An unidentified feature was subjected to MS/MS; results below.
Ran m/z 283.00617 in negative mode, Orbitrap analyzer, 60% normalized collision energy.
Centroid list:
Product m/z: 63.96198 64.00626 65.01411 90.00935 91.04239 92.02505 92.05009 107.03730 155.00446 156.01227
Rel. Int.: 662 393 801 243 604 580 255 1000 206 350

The [M-H]- assignment implies a neutral mass of 283.00617 + 1.0073 = 284.0134 Da.
There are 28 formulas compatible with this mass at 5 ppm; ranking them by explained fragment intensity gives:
C10H9ClN4O2S -0.1 ppm, 100%
C9H9N4O3PS +0.5 ppm, 100%
C7H10ClFN4O3S -4.1 ppm, 100%
The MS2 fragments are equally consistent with C10H9ClN4O2S and with C9H9N4O3PS; C10H9ClN4O2S is the formula (-0.1 ppm, RDBE 8).
Assigned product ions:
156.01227 C6H6NO2S-, loss of C4H2ClN3
92.05009 C6H6N-, loss of C4H2ClN3O2S
92.02505 C4H2N3-, loss of C6H6ClNO2S
91.04239 C6H5N-, loss of C4H3ClN3O2S
90.00935 C4N3-, loss of C6H8ClNO2S
63.96198 O2S-, loss of C10H8ClN4
Structural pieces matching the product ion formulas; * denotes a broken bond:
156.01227 *S(=O)(=O)c1ccc(N)cc1
92.05009 *c1ccc(N)cc1
92.02505 *Nc1cncc(*)n1
91.04239 *c1ccc(N)cc1
Chemical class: Benzenesulfonamides
Final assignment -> Sulfaclozine, C10H9ClN4O2S, Nc1ccc(S(=O)(=O)Nc2cncc(Cl)n2)cc1
